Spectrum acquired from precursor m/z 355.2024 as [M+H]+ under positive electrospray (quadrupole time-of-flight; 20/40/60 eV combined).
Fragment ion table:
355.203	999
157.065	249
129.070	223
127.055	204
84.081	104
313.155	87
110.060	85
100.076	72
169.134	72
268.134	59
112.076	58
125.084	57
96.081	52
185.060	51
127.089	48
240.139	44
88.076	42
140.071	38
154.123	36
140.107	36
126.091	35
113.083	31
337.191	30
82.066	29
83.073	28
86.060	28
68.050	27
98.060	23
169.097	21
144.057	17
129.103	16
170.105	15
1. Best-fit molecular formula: C21H26N2O3
2. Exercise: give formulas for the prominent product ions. 313.155 C18H21N2O3+; 169.134 C9H17N2O+; 157.065 C11H9O+; 129.070 C10H9+; 127.055 C10H7+; 110.060 C6H8NO+; 100.076 C5H10NO+; 84.081 C5H10N+
3. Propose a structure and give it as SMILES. CC1CN(C(=O)COc2ccc3ccccc3c2)CC1N1CCOCC1
